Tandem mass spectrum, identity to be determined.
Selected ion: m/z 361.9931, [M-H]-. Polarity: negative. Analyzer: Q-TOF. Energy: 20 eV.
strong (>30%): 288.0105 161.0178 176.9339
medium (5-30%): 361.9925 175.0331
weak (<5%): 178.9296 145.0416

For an [M-H]- ion, the uncharged species has mass 361.9931 + 1.0073 = 363.0004 Da.
Accurate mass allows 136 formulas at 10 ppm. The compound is C16H11Cl2N3OS (+1.1 ppm, 12 rings plus double bonds).
What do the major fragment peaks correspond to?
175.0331 C9H7N2S-, loss of C7H3Cl2NO
161.0178 C8H5N2S-, loss of C8H5Cl2NO
Putative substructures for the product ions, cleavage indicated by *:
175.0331 *CSc1ncnc2ccccc12
161.0178 *Sc1ncnc2ccccc12
The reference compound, O=C(CSc1ncnc2ccccc12)Nc1c(Cl)cccc1Cl, has the formula C16H11Cl2N3OS.
Caveat: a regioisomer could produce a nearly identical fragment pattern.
